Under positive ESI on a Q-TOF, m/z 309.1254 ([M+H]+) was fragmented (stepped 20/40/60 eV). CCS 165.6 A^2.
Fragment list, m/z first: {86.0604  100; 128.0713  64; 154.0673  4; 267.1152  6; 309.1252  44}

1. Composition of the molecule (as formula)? C15H17FN2O4
2. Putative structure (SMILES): CC(=O)N1CCOC(C(=O)N2CCOc3ccc(F)cc32)C1
